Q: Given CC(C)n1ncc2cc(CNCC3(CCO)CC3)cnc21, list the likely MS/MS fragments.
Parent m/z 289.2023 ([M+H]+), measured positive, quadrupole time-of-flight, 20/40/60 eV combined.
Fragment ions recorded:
78.035 <4>
105.046 <11>
132.057 <93> "C7H6N3+"
174.104 <100> "C10H12N3+"
289.203 <4> "C16H25N4O+"
